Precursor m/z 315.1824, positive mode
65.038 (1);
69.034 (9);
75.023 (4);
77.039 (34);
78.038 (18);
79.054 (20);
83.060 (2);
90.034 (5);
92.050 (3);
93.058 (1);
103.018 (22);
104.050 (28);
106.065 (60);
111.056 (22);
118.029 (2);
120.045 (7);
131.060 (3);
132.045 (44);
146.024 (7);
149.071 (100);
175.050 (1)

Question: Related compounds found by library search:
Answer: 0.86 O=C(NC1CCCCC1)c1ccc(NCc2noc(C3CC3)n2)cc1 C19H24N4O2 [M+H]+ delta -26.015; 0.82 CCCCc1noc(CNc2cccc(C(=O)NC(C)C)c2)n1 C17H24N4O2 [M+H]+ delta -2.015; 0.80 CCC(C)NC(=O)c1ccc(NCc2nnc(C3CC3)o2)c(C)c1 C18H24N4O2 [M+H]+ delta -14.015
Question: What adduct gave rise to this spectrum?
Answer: [M+H]+
Question: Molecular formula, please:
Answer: C17H22N4O2
Question: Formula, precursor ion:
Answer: C17H23N4O2+
Question: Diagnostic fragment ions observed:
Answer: 77.039 = phenyl
Question: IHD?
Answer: 9
Question: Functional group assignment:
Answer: amide; aniline nitrogen; benzene ring
Question: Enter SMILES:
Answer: CC(C)(C)NC(=O)c1ccc(NCc2nnc(C3CC3)o2)cc1
Question: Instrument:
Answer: Bruker timsTOF Pro 2
Question: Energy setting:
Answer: 60 eV
Question: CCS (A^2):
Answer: 189.0
